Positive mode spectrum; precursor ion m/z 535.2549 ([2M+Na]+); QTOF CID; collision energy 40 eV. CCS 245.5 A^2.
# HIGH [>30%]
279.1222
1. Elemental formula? C14H16N4O
2. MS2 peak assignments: 279.1222 C14H16N4NaO+
